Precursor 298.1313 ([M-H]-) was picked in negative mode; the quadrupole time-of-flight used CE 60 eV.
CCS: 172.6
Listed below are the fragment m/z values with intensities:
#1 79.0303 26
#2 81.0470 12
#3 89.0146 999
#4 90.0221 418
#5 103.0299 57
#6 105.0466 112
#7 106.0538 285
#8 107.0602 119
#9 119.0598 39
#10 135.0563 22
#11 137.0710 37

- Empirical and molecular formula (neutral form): C15H17N5O2
- Annotated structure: Cn1c(C#N)ccc1C(=O)NCC1CCOC1c1cn[nH]c1
